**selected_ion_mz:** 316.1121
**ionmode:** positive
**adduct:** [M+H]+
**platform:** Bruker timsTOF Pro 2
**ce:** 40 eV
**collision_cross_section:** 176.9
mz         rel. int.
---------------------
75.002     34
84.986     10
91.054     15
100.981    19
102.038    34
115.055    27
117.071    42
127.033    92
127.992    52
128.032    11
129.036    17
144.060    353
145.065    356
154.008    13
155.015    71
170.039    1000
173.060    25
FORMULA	C16H17N3O2S
SMILES	Cc1ccc2occ(CC(=O)Nc3nnc(C(C)C)s3)c2c1
NAME	2-(5-methyl-1-benzofuran-3-yl)-N-[5-(propan-2-yl)-1,3,4-thiadiazol-2-yl]acetamide
